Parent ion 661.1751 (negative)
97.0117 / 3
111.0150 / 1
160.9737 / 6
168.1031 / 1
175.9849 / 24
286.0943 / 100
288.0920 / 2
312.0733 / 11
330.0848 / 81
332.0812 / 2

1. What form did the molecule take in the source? [2M-H]-
2. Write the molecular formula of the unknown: C14H21NO4S2
3. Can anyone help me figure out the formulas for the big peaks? 330.0848 C14H20NO4S2-, 312.0733 C14H18NO3S2-, 286.0943 C13H20NO2S2-, 175.9849 C5H6NO2S2-, 160.9737 C5H5O2S2-
4. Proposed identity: 4-{1-[(4-methylthiophen-2-yl)sulfonyl]piperidin-2-yl}butanoic acid
5. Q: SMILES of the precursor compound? c1sc(S(=O)(=O)N2CCCCC2CCCC(=O)O)cc1C
6. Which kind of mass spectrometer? Bruker timsTOF Pro 2
7. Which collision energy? 60 eV
8. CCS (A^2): 238.6
